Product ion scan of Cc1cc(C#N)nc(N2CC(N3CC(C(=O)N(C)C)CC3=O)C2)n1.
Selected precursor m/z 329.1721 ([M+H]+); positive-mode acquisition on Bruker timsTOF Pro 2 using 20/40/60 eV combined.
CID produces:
91.0296;3
105.0456;2
118.0408;4
140.0713;14
147.0673;11
154.0875;4
173.0834;46
183.1141;4
185.0831;5
202.1100;4
238.1078;3
311.1612;3
329.1724;100
Collision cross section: 171.6
